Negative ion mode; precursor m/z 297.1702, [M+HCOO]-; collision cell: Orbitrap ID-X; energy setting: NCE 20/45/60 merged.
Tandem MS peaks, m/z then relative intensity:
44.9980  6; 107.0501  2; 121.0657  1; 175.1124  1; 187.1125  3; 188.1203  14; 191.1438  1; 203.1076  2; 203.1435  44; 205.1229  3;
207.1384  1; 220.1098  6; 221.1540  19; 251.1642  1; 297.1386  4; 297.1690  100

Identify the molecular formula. C15H24O3
To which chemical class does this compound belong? Organic oxygen compounds > Organooxygen compounds > Carbonyl compounds
Name: 2alpha,11-dihydroxy-6-oxodrim-7-ene
Assigned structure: C1(O)CC(C)(C)C2C(=O)C=C(C)C(CO)C2(C)C1
